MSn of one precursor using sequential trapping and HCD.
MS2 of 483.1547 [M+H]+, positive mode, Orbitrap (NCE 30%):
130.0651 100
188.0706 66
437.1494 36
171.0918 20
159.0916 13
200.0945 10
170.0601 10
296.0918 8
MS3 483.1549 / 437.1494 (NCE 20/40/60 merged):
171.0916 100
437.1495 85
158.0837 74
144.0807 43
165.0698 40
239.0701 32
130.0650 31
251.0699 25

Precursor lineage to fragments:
C28H23N2O6+, minus CH2O2 gives C27H21N2O4+
1. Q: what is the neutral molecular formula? C28H22N2O6
2. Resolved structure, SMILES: O=C(COc1ccc2c(-c3ccccc3)cc(=O)oc2c1)NC(Cc1c[nH]c2ccccc12)C(=O)O
